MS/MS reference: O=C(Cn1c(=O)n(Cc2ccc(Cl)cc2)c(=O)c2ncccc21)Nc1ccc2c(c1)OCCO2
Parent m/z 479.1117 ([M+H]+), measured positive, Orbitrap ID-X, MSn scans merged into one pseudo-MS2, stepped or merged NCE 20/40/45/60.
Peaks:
	63.023 (13) <C5H3+>
	78.034 (27) <C5H4N+>
	89.038 (29) <C7H5+>
	98.999 (15)
	107.060 (16)
	125.015 (100) <C7H6Cl+>
	204.040 (17) <C9H6N3O3+>
	479.111 (25) <C24H20ClN4O5+>
